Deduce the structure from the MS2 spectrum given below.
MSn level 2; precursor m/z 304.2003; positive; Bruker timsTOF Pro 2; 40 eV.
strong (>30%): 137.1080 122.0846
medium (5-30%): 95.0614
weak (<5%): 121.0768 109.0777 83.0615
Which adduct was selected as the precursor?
[M+H]+
Formula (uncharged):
C15H24F3N3
Inferred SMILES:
CC(C)(C)c1n[nH]cc1CNC1CCC(C(F)(F)F)CC1
Name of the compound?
N-[(3-tert-butyl-1H-pyrazol-4-yl)methyl]-4-(trifluoromethyl)cyclohexan-1-amine
